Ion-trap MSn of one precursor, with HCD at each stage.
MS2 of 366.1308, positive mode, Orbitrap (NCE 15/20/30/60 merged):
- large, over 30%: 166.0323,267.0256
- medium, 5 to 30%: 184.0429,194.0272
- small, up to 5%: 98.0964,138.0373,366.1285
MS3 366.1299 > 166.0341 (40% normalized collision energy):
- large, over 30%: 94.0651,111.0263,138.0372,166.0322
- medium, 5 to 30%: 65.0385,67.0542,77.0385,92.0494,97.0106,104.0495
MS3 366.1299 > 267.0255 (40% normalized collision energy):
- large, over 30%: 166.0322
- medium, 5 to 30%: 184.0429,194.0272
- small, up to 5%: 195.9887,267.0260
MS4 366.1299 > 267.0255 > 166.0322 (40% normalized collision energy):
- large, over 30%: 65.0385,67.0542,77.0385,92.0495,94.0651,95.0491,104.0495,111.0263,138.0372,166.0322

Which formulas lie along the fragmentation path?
C17H24N3O2S2+ -(C6H13N)-> C11H11N2O2S2+
Precursor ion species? [M+H]+. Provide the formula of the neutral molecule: C17H23N3O2S2. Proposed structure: Cc1sc2nc(SCC(=O)N3CCCCCC3)n(C)c(=O)c2c1C.
